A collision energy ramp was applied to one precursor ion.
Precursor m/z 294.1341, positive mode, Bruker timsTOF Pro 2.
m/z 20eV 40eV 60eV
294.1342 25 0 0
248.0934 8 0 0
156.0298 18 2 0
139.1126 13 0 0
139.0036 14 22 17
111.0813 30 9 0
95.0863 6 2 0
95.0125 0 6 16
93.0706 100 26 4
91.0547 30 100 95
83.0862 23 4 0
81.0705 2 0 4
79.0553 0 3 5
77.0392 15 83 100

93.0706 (C7H9+) rules the low-energy spectrum, and 77.0392 (C6H5+) rules the high-energy one.
Adduct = [M+H]+
Fragments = 156.0298 C6H6NO4+, 139.1126 C9H15O+, 139.0036 C6H3O4+, 111.0813 C7H11O+, 95.0125 C5H3O2+, 93.0706 C7H9+, 91.0547 C7H7+, 83.0862 C6H11+
Formula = C15H19NO5
Name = 5-({3-ethoxyspiro[3.3]heptan-1-yl}carbamoyl)furan-2-carboxylic acid
Smiles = CCOC1CC(NC(=O)c2ccc(C(=O)O)o2)C12CCC2
